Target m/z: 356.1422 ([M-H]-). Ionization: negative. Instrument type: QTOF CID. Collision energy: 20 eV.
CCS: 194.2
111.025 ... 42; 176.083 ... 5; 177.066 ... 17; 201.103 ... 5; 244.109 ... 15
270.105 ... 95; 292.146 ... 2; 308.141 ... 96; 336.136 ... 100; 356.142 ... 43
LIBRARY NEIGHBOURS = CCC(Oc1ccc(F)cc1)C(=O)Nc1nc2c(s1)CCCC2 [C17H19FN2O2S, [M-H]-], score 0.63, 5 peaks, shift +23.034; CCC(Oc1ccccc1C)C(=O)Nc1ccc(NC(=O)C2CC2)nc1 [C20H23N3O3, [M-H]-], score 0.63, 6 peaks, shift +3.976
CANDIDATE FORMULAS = C20H24NO3P (+0.3 ppm), C19H20FN3O3 (+1.7 ppm), C12H17F2N9O2 (+6.0 ppm), C11H21F2N5O6 (+9.8 ppm); 69 CHNOPSFCl formulas within 10 ppm
FORMULA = C19H20FN3O3
NEUTRAL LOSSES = FH (hydrogen fluoride) to 336.136
GROUPS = amide, benzene ring, pyridine, aryl fluoride
SMILES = C(=O)(Nc1ccc(NC(=O)C(CC)Oc2ccccc2F)cn1)C1CC1
